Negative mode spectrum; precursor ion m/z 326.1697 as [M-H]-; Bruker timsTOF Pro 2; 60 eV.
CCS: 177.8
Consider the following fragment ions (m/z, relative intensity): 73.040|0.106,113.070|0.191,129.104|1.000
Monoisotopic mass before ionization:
327.1758
Composition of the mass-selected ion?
C16H22F2N3O2-
Top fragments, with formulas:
129.104 C6H13N2O-, 113.070 C5H9N2O-, 73.040 C2H5N2O-
Assign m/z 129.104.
C6H13N2O-
Loss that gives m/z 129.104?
C10H9F2NO
What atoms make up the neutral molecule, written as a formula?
C16H23F2N3O2
Ring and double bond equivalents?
6
Predicted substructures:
amide; urea; benzene ring; aryl fluoride
What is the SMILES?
CC(C)(C)NC(=O)CNC(=O)NC(CC)c1cc(F)ccc1F
